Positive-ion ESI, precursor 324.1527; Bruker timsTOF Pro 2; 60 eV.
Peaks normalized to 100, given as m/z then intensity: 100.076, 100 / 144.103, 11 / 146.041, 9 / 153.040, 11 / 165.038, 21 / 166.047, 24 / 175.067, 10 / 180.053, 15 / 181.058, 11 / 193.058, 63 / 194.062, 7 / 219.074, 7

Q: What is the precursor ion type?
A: [M+H]+
Q: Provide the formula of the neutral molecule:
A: C16H19F2N3O2
Q: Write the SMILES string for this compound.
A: c1(F)ccc(F)c2c(NCC(O)CN3CCOCC3)ccnc12
Q: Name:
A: 1-[(5,8-difluoroquinolin-4-yl)amino]-3-(morpholin-4-yl)propan-2-ol
